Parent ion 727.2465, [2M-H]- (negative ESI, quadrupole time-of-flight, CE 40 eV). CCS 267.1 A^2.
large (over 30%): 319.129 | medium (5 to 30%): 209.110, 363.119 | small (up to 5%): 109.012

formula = C18H21FN2O3S
smiles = COc1cc(N2CCN(Cc3cc(C(=O)O)sc3C)CC2)ccc1F
